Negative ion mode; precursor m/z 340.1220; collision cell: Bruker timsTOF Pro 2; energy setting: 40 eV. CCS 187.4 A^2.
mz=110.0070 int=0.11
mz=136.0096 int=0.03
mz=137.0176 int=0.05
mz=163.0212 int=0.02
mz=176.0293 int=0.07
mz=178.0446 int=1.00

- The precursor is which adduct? [M-H]-
- what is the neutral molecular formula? C17H19N5OS
- To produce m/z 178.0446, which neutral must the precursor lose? C9H10N2O
- Annotated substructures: amide, pyridine, thiophene, pyrimidine
- Name: 4-amino-2,5-dimethyl-N-[(1R)-1-(pyridin-2-yl)propyl]thieno[2,3-d]pyrimidine-6-carboxamide
- Elucidated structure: CCC(NC(=O)c1sc2nc(C)nc(N)c2c1C)c1ccccn1
